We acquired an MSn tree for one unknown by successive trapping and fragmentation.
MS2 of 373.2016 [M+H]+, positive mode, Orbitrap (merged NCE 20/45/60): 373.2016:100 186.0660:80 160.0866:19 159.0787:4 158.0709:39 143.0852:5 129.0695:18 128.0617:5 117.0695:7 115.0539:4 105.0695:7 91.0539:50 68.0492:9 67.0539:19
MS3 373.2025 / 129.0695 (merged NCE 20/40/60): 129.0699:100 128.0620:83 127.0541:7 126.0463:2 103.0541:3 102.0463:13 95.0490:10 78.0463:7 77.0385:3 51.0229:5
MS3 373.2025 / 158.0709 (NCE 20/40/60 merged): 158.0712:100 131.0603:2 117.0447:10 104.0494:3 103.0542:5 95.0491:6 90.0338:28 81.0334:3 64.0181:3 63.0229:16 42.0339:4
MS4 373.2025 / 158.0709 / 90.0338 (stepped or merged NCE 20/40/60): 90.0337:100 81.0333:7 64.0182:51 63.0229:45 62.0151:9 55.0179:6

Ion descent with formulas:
C23H25N4O+, minus C13H16N4O gives C10H9+
C23H25N4O+, minus C14H17NO gives C9H8N3+, minus C3H4N2 gives C6H4N+
1. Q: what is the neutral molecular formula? C23H24N4O
2. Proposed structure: Cc1nc(-c2ccc(C(=O)N3C4CCC3CC(c3ccccc3)C4)cc2)n[nH]1
3. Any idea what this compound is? (1R,3R,5S)-8-[4-(5-methyl-4H-1,2,4-triazol-3-yl)benzoyl]-3-phenyl-8-azabicyclo[3.2.1]octane
